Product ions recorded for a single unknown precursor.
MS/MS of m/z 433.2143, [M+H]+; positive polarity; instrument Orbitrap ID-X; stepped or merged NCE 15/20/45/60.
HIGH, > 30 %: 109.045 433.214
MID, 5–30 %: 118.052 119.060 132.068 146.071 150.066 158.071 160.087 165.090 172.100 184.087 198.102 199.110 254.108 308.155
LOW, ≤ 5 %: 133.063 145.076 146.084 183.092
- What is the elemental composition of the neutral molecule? C24H25FN6O
- Class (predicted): Benzimidazoles
- Functional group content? aniline nitrogen, benzene ring, piperidine, imidazole, pyrimidine, aryl fluoride
- SMILES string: CN(c1nccc(=O)[nH]1)C1CCN(c2nc3ccccc3n2Cc2ccc(F)cc2)CC1
- What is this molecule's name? Mizolastine
